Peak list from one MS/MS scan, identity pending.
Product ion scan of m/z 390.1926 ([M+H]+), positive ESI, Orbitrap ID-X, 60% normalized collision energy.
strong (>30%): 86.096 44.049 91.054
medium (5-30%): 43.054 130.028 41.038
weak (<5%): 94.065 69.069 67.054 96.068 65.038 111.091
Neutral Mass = 389.1852
Precursor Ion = C22H24N5O2+
Fragments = 91.054 C7H7+, 86.096 C5H12N+, 44.049 C2H6N+
Diagnostic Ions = 91.054 = benzyl/tropylium
Formula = C22H23N5O2
Rdbe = 14
Groups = primary amine; benzene ring
Smiles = CC(C)CC(N)c1noc(-c2nn(Cc3ccccc3)c(=O)c3ccccc23)n1
